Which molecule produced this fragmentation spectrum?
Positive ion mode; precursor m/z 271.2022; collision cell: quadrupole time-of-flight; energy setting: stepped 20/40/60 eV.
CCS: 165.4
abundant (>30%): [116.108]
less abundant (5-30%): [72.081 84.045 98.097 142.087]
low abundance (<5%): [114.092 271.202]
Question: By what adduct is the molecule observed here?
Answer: [M+H]+
Question: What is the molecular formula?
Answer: C14H26N2O3
Question: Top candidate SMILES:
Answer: CC(C)OC1CC(NC(=O)N2CCCOC(C)C2)C1
